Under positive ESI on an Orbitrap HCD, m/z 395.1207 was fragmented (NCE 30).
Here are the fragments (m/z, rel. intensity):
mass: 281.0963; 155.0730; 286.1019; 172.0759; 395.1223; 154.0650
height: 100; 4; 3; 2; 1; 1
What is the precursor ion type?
[M+H]+
Which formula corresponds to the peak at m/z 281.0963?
C13H17N2O3S+
What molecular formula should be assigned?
C17H22N4O3S2
Total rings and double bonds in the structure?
9
Chemical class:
Pyrrolidines / Phenylpyrrolidines
Functional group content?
amide; aniline nitrogen; sulfonamide; benzene ring; pyrrolidine; thiazole
Connectivity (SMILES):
Cc1cnc(NC(=O)c2cc(S(=O)(=O)N(C)C)ccc2N2CCCC2)s1
